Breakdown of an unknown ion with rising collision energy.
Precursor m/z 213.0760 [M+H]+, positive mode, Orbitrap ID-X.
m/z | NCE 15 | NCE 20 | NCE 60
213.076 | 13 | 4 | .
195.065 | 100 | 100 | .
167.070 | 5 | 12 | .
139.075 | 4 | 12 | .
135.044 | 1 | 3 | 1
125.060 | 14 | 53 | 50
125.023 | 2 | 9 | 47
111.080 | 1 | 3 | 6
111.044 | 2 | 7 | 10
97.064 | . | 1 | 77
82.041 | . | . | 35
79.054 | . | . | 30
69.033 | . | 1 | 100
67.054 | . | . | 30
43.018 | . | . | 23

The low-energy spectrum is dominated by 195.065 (C10H11O4+), the high-energy spectrum by 69.033 (C4H5O+).
formula: C10H12O5
smiles: COc1cc(C(C)CC(=O)O)oc(=O)c1
name: 3-(4-methoxy-6-oxopyran-2-yl)butanoic acid
